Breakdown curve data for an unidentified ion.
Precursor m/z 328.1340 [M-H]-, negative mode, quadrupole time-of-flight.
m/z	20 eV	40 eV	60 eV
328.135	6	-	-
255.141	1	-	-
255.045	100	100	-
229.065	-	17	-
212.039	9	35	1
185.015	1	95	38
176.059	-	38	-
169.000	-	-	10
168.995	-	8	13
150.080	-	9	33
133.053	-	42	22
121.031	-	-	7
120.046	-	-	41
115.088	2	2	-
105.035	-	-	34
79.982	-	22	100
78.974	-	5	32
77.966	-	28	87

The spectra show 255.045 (C10H11N2O4S-) as the strongest signal at low energy, with 79.982 (H2NO2S-) taking its place at high energy.
Question: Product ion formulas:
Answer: 255.045 C10H11N2O4S-, 229.065 C9H13N2O3S-, 212.039 C9H10NO3S-, 185.015 C7H7NO3S-, 168.995 C7H5O3S-, 105.035 C7H5O-, 79.982 H2NO2S-, 78.974 HNO2S-
Question: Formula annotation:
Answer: C14H23N3O4S
Question: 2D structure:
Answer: COc1ccc(CCNC(=O)NC(C)(C)C)cc1S(N)(=O)=O
Question: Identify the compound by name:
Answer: 3-tert-butyl-1-[2-(4-methoxy-3-sulfamoylphenyl)ethyl]urea
